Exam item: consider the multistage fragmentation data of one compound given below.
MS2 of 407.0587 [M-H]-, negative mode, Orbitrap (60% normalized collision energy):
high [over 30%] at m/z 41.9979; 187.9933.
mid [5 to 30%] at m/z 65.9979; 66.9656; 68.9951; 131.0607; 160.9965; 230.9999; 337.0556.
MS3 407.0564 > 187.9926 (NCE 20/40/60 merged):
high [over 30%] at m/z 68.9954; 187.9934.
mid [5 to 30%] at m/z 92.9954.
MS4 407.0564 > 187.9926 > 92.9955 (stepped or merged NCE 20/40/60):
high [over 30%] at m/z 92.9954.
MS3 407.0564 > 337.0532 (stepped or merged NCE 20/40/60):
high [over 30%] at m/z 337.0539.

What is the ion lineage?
C15H9F6N4O3- -(C3H2O2)-> C12H7F6N4O-
Q: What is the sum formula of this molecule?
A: C15H10F6N4O3
Q: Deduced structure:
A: Cc1ccc(-n2c3c(c(=O)[nH]c2=O)C(C(F)(F)F)(C(F)(F)F)NC(=O)N3)cc1
